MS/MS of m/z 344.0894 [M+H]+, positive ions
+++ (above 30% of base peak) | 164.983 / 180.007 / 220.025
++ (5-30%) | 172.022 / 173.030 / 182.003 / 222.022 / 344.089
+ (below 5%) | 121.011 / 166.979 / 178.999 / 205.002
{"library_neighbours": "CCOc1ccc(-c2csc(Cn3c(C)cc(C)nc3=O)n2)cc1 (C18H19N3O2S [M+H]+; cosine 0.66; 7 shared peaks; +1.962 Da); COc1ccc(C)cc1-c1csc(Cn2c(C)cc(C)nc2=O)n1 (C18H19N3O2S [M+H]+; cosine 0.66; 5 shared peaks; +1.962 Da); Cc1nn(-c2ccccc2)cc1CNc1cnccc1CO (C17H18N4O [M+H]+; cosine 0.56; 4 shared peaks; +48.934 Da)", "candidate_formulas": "C17H17N3OS2 (+2.4 ppm), C15H22NO2PS2 (-2.4 ppm), C8H14F5N3O6 (+5.4 ppm); 89 CHNOPSFCl formulas within 10 ppm", "formula": "C17H17N3OS2", "smiles": "c1sc(Cn2c(C)cc(C)nc2=O)nc1-c1ccc(SC)cc1", "instrument": "Bruker timsTOF Pro 2", "collision_energy": "20/40/60 eV combined", "ccs": "185.5"}
